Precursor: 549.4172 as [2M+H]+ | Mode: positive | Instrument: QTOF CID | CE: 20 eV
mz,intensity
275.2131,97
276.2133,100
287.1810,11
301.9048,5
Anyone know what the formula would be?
C17H26N2O
What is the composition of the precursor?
C34H53N4O2+
Fragment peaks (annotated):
275.2131 C17H27N2O+
